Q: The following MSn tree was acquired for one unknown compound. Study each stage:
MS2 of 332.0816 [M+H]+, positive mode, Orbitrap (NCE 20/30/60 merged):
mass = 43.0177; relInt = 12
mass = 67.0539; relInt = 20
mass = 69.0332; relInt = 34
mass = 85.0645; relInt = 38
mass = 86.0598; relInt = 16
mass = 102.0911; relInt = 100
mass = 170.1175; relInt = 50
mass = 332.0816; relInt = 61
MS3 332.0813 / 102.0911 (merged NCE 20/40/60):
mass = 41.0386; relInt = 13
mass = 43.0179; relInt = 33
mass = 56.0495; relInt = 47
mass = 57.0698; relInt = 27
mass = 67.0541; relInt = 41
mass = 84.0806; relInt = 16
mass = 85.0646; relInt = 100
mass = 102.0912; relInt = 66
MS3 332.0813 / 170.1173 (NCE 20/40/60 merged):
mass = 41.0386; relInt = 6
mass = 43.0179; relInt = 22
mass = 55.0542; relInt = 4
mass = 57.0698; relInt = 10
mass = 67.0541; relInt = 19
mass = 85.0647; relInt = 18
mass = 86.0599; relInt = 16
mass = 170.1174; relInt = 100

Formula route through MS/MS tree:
C15H20Cl2NO3+, minus C10H8Cl2O2 gives C5H12NO+
C15H20Cl2NO3+, minus C6H4Cl2O gives C9H16NO2+
Question: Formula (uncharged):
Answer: C15H19Cl2NO3
Question: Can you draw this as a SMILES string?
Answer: O=C(CCCOc1ccc(Cl)cc1Cl)NCC1CCCO1
